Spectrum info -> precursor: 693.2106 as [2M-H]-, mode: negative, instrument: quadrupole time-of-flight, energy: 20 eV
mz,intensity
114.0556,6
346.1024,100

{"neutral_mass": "347.1093", "formula": "C14H16F3N3O4", "groups": "carboxylic acid, urea, pyridine, pyrrolidine, trifluoromethyl", "smiles": "O=C(O)C1CCN(C(=O)NCc2cccc(OCC(F)(F)F)n2)C1"}
